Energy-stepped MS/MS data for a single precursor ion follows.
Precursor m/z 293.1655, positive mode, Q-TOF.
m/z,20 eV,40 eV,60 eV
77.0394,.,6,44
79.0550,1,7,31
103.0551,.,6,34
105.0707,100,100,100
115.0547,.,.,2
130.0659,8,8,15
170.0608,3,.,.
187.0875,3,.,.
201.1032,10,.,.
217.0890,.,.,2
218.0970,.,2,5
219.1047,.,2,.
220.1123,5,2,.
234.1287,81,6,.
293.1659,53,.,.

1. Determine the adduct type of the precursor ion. [M+H]+
2. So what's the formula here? C19H20N2O
3. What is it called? 2-(1H-indol-3-yl)-N-methyl-N-[(2-methylphenyl)methyl]acetamide
4. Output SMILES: Cc1ccccc1CN(C)C(=O)Cc1c[nH]c2ccccc12
